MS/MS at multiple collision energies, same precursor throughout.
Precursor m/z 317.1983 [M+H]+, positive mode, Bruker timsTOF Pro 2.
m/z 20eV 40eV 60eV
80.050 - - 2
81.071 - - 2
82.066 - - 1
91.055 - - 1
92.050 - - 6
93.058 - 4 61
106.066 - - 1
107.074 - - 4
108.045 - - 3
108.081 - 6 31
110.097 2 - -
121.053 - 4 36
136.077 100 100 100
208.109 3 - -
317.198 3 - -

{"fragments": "136.077 C8H10NO+; 108.081 C7H10N+; 93.058 C6H7N+", "formula": "C17H24N4O2", "name": "2-ethyl-1-methyl-N-[(1S,3R)-3-[(5-methyl-1,3,4-oxadiazol-2-yl)methyl]cyclopentyl]-1H-pyrrole-3-carboxamide", "smiles": "CCc1c(C(=O)NC2CCC(Cc3nnc(C)o3)C2)ccn1C"}
